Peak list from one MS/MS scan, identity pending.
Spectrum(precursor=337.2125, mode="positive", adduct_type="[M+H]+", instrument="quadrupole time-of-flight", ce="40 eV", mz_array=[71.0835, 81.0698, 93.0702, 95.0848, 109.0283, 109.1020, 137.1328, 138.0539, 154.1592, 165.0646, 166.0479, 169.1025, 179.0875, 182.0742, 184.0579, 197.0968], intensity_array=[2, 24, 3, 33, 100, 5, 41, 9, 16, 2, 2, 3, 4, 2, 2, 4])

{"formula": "C18H28N2O4", "smiles": "Cc1occc1C(=O)NCC(=O)NC1(CO)CC(C)CC(C)(C)C1"}
